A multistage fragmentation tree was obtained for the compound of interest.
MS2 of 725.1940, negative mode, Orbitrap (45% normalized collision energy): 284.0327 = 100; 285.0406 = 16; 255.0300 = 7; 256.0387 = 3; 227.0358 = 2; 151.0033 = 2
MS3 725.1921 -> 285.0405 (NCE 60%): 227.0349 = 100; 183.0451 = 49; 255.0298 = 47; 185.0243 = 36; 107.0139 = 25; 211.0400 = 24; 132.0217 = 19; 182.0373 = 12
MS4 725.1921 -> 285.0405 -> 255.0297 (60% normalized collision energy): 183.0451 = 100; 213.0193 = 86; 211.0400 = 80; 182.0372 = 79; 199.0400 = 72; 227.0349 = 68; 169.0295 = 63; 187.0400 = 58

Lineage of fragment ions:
C32H37O19- -(C17H28O13)-> C15H9O6- -(CH2O)-> C14H7O5-
{"adduct": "[M-H]-", "formula": "C32H38O19", "np_class": "Shikimates and Phenylpropanoids > Flavonoids", "name": "Camelliaside B", "smiles": "CC1OC(OCC2OC(Oc3c(-c4ccc(O)cc4)oc4cc(O)cc(O)c4c3=O)C(OC3OCC(O)C(O)C3O)C(O)C2O)C(O)C(O)C1O"}
